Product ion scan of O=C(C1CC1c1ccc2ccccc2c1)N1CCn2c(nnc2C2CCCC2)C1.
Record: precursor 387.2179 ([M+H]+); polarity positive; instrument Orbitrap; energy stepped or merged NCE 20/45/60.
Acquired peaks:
167.0858 ... 1.00 C13H11+;
387.2181 ... 0.77 C24H27N4O+;
193.1450 ... 0.74 C10H17N4+;
177.0702 ... 0.63 C14H9+;
195.0808 ... 0.49 C14H11O+;
168.1134 ... 0.22;
152.0622 ... 0.19 C12H8+;
165.0702 ... 0.17 C13H9+;
141.0700 ... 0.11 C11H9+;
44.0495 ... 0.11 C2H6N+;
166.0780 ... 0.07 C13H10+
